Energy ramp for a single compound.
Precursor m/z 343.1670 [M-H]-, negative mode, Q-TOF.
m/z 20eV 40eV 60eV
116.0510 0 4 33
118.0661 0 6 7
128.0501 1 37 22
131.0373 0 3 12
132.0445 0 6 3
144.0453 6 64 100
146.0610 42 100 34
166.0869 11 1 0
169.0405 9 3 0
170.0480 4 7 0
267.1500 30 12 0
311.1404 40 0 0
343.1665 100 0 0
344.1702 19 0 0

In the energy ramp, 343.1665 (C19H23N2O4-) starts as the base peak and 144.0453 (C9H6NO-) ends as it.
Formula: C19H24N2O4
Smiles: COC(=O)C1(NC(=O)CC2C(=O)Nc3ccccc32)CCCCCC1
